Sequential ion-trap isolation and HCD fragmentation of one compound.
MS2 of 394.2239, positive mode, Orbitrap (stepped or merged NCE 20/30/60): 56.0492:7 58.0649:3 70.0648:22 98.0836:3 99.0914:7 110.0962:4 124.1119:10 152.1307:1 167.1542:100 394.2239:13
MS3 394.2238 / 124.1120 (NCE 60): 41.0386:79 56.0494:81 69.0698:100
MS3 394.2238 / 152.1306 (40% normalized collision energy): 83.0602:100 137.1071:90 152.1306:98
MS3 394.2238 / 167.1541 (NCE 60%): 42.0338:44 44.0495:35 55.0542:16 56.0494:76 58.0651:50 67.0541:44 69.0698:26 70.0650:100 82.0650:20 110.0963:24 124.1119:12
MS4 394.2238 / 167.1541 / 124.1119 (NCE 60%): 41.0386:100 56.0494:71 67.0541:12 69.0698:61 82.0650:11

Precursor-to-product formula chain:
C22H28N5O2+, minus C14H14N4O2 gives C8H14N+
C22H28N5O2+, minus C13H12N3O2 gives C9H16N2+
C22H28N5O2+, minus C12H9N3O2 gives C10H19N2+, minus C2H5N gives C8H14N+
Adduct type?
[M+H]+
Elemental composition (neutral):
C22H27N5O2
What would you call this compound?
1-cyclopentyl-4-{[5-(5-methyl-3-phenyl-1,2-oxazol-4-yl)-1,3,4-oxadiazol-2-yl]methyl}piperazine
Tentative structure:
o1nc(-c2ccccc2)c(-c2nnc(CN3CCN(C4CCCC4)CC3)o2)c1C
